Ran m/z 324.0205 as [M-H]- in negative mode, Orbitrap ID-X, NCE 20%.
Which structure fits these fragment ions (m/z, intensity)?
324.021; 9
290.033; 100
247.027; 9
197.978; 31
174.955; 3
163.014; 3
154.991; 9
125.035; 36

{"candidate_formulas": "C9H16ClF3NO2PS (-0.7 ppm), C9H10F2N3O6P (+0.8 ppm), C11H14ClF2N3S2 (-2.5 ppm), C13H12ClN3O3S (-3.1 ppm), C12H9FN3O5P (+4.3 ppm); 45 CHNOPSFCl formulas within 5 ppm", "formula": "C13H12ClN3O3S", "fragments": "197.978 C8H5ClNOS-, 125.035 C5H5N2O2-", "groups": "amide, thioether, benzene ring, pyrimidine, aryl chloride", "smiles": "O=C(CSCc1cc(=O)[nH]c(=O)[nH]1)Nc1ccc(Cl)cc1"}
